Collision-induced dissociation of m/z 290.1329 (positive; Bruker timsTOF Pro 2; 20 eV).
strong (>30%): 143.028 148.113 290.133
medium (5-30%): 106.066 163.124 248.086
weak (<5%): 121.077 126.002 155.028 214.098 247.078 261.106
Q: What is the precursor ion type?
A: [M+H]+
Q: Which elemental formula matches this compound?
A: C15H19N3OS
Q: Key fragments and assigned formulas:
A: 148.113 C10H14N+; 143.028 C5H7N2OS+; 106.066 C7H8N+
Q: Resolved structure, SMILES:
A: CCCNc1ccc(CNC(=O)c2csnc2C)cc1
Q: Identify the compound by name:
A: 3-methyl-N-{[4-(propylamino)phenyl]methyl}-1,2-thiazole-4-carboxamide
